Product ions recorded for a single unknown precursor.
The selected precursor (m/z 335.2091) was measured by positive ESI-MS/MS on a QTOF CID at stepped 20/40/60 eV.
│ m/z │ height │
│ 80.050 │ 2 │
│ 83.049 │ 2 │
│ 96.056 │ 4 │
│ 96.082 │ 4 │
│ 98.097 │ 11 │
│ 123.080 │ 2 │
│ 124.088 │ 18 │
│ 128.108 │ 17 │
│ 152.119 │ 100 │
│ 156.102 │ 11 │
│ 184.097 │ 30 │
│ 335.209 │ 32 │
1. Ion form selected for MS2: [M+H]+
2. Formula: C17H26N4O3
3. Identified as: N-(5-cyclopropyl-1-ethyl-1H-pyrazol-3-yl)-2-(3-methoxy-2-oxoazepan-1-yl)acetamide
4. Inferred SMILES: CCn1nc(NC(=O)CN2CCCCC(OC)C2=O)cc1C1CC1
